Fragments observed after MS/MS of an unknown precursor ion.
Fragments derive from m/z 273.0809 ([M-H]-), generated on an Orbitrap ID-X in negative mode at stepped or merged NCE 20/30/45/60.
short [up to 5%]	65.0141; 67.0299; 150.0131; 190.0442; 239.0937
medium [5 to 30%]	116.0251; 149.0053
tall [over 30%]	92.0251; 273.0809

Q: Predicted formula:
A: C13H14N4OS
Q: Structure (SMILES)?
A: C=CCN(C(=O)c1csc(-c2cnc[nH]2)n1)C1CC1
